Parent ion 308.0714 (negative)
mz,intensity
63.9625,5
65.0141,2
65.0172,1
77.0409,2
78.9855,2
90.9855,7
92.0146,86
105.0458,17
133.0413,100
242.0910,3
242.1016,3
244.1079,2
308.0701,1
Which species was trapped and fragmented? [M-H]-. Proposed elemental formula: C13H15N3O4S. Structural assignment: O=C(NCC1CCS(=O)(=O)C1)c1cc(-c2ccco2)[nH]n1. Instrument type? Bruker timsTOF Pro 2. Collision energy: 40 eV. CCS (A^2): 176.2.
